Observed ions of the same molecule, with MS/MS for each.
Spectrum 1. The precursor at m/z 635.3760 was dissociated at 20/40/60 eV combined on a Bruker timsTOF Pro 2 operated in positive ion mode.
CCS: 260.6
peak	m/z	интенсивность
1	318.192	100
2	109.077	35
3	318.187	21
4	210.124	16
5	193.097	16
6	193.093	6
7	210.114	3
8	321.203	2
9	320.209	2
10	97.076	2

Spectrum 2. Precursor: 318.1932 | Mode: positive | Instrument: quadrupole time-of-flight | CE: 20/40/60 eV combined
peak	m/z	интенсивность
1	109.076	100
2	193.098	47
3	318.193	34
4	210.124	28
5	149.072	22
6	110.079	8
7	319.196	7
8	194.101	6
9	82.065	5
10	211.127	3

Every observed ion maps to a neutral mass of 317.1844 from 635.3760 as [2M+H]+, 317.1859 from 318.1932 as [M+H]+.
1. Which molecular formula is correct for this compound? C16H23N5O2
2. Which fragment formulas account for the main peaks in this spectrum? from the [M+H]+ precursor, 210.124 C10H16N3O2+, 193.098 C10H13N2O2+, 149.072 C8H9N2O+, 109.076 C6H9N2+
3. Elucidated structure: CCc1nc(CNC(=O)c2nn(C)c3c2CC(C)OC3C)c[nH]1
